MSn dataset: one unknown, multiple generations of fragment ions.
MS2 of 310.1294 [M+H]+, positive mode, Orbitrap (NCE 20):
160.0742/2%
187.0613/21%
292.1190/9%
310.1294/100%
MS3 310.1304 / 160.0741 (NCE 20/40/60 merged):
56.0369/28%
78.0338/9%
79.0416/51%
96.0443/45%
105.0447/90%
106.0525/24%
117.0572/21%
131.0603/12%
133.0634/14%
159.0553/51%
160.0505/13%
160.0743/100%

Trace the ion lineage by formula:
C16H16N5O2+, minus C8H8NO2 gives C8H8N4+
FORMULA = C16H15N5O2
SMILES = C1CCc2onc(C(=O)Nc3cn[nH]c3-c3ccccn3)c2C1
